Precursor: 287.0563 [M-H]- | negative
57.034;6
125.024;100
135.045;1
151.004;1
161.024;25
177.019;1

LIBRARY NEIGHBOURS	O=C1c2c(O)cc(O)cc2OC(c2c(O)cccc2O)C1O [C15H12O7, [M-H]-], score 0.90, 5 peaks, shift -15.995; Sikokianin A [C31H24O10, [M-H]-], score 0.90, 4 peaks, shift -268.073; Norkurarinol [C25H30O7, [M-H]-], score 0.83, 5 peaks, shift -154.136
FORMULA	C15H12O6
PRECURSOR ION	C15H11O6-
FRAGMENTS	161.024 C9H5O3-, 125.024 C6H5O3-, 57.034 C3H5O-
RDBE	10
CLASS	Flavonoids / Flavans
NP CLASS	Shikimates and Phenylpropanoids / Flavonoids
SMILES	O=C1CC(c2c(O)cccc2O)Oc2cc(O)cc(O)c21
NAME	4H-1-Benzopyran-4-one, 2-(2,6-dihydroxyphenyl)-2,3-dihydro-5,7-dihydroxy-, (2S)-
INSTRUMENT	Orbitrap ID-X
COLLISION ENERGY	NCE 30
